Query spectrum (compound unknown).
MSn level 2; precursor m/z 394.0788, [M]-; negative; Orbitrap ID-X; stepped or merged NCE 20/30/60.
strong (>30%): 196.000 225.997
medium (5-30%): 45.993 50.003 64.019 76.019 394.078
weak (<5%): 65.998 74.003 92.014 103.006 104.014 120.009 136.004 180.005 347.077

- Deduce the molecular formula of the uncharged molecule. C18H12N5O6
- Assigned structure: O=[N+]([O-])c1cc([N+](=O)[O-])c([N]N(c2ccccc2)c2ccccc2)c([N+](=O)[O-])c1
- Chemical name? 1,1-Diphenyl-2-picrylhydrazyl
